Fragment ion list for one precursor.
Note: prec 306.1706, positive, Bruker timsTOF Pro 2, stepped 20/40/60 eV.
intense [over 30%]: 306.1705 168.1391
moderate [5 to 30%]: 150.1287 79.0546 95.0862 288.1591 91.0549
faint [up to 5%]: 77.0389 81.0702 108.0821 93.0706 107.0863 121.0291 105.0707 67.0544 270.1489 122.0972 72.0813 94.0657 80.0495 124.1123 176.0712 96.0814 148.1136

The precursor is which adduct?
[M+H]+
Suggest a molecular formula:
C17H23NO4
Molecular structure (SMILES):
O=C(O)c1ccccc1OCCN1CC2CCC(O)CC2C1
